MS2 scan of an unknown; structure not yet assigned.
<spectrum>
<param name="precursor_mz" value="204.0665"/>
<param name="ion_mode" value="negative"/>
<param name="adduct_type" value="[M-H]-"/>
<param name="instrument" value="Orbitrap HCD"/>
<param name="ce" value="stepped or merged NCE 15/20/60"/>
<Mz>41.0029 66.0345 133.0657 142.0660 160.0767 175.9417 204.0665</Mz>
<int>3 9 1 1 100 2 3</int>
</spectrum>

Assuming [M-H]-, what neutral mass results? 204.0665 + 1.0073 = 205.0738 Da.
Searched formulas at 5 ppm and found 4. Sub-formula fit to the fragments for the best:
C9H13F2NS +0.5 ppm, 8%
C11H11NO3 -0.6 ppm, 99%
C6H12ClN5O +3.6 ppm, 10%
C5H12N5O2P +4.5 ppm, 10%
Assigning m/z 160.0767 as C10H10NO- works for C11H11NO3; the same peak has no subformula in C6H12ClN5O.
Fragment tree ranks C11H11NO3 first (-0.6 ppm, RDBE 7).
Key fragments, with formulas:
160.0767 C10H10NO-, loss of carbon dioxide (CO2)
66.0345 C4H4N-, loss of C7H6O3
Cleavage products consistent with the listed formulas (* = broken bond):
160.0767 *CC1CC(c2ccccc2)=NO1
Annotated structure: Zenuzolac (C11H11NO3), O=C(O)CC1CC(c2ccccc2)=NO1
